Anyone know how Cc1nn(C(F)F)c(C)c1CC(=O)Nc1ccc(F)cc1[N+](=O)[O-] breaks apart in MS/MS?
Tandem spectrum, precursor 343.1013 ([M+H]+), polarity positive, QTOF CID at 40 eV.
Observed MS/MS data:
Peak: 98.0404 / 0.022
Peak: 109.0765 / 0.464
Peak: 119.0554 / 0.033
Peak: 139.0671 / 0.031
Peak: 159.0736 / 1.000
Peak: 167.0623 / 0.030
Peak: 187.0687 / 0.199
